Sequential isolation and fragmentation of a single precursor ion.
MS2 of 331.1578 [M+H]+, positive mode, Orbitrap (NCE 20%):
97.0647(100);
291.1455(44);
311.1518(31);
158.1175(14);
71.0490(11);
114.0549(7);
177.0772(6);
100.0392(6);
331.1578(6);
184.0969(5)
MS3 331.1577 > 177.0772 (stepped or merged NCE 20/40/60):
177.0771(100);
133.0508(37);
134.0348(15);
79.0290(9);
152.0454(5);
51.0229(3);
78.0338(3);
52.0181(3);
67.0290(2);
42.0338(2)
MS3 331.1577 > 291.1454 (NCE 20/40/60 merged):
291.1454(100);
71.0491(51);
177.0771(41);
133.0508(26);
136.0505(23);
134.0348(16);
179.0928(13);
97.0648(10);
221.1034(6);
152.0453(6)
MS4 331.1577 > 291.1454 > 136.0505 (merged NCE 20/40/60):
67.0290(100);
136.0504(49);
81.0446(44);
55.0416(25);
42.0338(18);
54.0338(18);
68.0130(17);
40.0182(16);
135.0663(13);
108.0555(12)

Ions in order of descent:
C14H21F2N4O3+ -(C6H12F2O2)-> C8H9N4O+
C14H21F2N4O3+ -(F2H2)-> C14H19N4O3+ -(C8H13NO2)-> C6H6N3O+
Formula	C14H20F2N4O3
Smiles	Cn1ncc(NC(=O)N2CCOC(C3CCCO3)C2)c1C(F)F
